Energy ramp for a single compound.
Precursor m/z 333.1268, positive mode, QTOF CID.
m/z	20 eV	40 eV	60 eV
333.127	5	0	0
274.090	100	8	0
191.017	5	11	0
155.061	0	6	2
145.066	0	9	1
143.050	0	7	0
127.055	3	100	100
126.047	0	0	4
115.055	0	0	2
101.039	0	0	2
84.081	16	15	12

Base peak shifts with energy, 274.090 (C15H16NO2S+) first, then 127.055 (C10H7+) at the top of the ramp.
Adduct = [M+H]+
Formula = C17H20N2O3S
Smiles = CNC(=O)C1CCCCN1S(=O)(=O)c1cccc2ccccc12
Name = N-methyl-1-(naphthalene-1-sulfonyl)piperidine-2-carboxamide
